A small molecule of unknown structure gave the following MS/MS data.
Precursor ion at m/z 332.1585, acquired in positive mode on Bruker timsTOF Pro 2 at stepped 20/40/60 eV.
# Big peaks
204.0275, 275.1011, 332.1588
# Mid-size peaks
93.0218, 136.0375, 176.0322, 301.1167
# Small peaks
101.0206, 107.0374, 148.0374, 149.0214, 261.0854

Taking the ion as [M+H]+, the neutral mass is 332.1585 - 1.0073 = 331.1512 Da.
Of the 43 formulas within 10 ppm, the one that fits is C15H20F3N3O2 (+1.4 ppm, RDBE 6).
Annotated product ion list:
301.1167 C14H16F3N2O2+, loss of methylamine (CH5N)
275.1011 C12H14F3N2O2+, loss of C3H7N
204.0275 C8H5F3NO2+, loss of C7H16N2
176.0322 C7H5F3NO+, loss of C8H16N2O
Product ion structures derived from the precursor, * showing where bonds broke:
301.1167 *C(C)CN(CC(*)C)C(=O)c1ccc(OCC(F)(F)F)nc1
204.0275 *C(=O)c1ccc(OCC(F)(F)F)nc1
176.0322 *c1ccc(OCC(F)(F)F)nc1
Result: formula C15H20F3N3O2, SMILES CC1CN(C(=O)c2ccc(OCC(F)(F)F)nc2)CC(C)N1C
